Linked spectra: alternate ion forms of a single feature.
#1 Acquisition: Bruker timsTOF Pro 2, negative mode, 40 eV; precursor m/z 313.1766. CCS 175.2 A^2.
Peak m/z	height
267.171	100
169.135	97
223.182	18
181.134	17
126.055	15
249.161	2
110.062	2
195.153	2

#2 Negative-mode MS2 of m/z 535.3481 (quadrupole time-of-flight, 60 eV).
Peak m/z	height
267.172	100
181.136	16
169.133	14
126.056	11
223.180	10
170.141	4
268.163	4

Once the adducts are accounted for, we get 268.1784 from 313.1766 as [M+HCOO]-, 268.1777 from 535.3481 as [2M-H]-.
Formula: C14H24N2O3
Fragments: from the [M+HCOO]- precursor, 267.171 C14H23N2O3-, 223.182 C13H23N2O-, 181.134 C10H17N2O-, 169.135 C9H17N2O-, 126.055 C6H8NO2-
Smiles: O=C(CN1CCC(C(=O)O)C1)NC1CCCCCC1
